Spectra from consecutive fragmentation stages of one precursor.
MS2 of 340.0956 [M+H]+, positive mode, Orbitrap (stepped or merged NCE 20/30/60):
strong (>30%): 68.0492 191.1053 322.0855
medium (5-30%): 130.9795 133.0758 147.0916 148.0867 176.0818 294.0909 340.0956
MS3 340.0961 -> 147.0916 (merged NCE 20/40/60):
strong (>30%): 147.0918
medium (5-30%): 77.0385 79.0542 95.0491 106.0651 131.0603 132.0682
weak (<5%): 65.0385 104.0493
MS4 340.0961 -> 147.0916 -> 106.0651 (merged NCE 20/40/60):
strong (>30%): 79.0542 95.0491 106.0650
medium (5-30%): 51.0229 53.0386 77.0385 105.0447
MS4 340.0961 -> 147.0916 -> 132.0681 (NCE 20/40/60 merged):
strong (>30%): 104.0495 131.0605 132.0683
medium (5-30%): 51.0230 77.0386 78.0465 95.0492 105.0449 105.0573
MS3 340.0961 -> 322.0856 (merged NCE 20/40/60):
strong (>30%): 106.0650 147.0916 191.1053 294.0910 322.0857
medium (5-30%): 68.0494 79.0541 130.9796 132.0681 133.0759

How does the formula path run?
C14H18N3O5S+ -(C5H7NO5S)-> C9H11N2+ -(C2H3N)-> C7H8N+
C14H18N3O5S+ -(C5H7NO5S)-> C9H11N2+ -(CH3)-> C8H8N2+
C14H18N3O5S+ -(H2O)-> C14H16N3O4S+
1. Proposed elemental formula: C14H17N3O5S
2. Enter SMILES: Cn1cc(C(=O)O)c(C2CCCN(S(=O)(=O)c3ccoc3)C2)n1
